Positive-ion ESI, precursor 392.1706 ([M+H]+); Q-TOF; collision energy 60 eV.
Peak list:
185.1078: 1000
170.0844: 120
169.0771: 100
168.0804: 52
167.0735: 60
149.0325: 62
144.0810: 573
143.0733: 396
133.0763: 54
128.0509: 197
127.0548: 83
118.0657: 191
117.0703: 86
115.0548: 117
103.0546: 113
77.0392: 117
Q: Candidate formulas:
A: C19H20F3N5O (+3.4 ppm), C14H26F4N3O3P (-3.8 ppm), C15H31F2NO4S2 (-7.5 ppm); 99 CHNOPSFCl formulas within 10 ppm
Q: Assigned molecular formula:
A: C19H20F3N5O
Q: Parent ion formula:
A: C19H21F3N5O+
Q: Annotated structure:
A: Cc1nn(-c2ccccc2)c(C)c1CN(C)C(=O)Cn1ccc(C(F)(F)F)n1
